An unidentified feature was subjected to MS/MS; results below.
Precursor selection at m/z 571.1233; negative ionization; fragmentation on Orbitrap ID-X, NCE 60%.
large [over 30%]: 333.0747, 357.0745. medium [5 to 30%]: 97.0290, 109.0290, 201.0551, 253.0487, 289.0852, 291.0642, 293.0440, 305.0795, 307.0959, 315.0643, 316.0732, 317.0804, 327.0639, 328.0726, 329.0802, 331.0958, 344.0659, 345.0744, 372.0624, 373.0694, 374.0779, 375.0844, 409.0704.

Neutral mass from [M-H]-: 571.1233 + 1.0073 = 572.1306 Da.
At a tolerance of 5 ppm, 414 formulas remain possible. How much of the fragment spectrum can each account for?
C28H21F5N4O2S +0.1 ppm, 100%
C28H16N10O5 +0.1 ppm, 100%
C32H25FO7S +0.1 ppm, 100%
C31H24O11 -2.2 ppm, 100%
Tied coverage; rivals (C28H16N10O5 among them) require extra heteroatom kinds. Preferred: C31H24O11, -2.2 ppm, RDBE 20.
MS2 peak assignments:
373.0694 C22H13O6-, loss of C9H10O5
357.0745 C22H13O5-, loss of C9H10O6
345.0744 C21H13O5-, loss of C10H10O6
333.0747 C20H13O5-, loss of C11H10O6
329.0802 C21H13O4-, loss of C10H10O7
307.0959 C19H15O4-, loss of C12H8O7
289.0852 C19H13O3-, loss of C12H10O8
Substructure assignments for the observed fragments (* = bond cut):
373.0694 *Oc1cc2c(c(O)c1*)C1C=CC3(C2)C(=O)c2cc(C)cc(O)c2C(O)=C3C1=O
357.0745 *c1cc2c(c(O)c1*)C1C=CC3(C2)C(=O)c2cc(C)cc(O)c2C(O)=C3C1=O
Here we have Xanthoquinodin A1, C31H24O11, whose SMILES is COC(=O)C12Oc3cc4c(c(O)c3C(O)=C1C(=O)CCC2O)C1C=CC2(C4)C(=O)c3cc(C)cc(O)c3C(O)=C2C1=O.
Isomers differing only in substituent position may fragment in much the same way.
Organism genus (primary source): Humicola
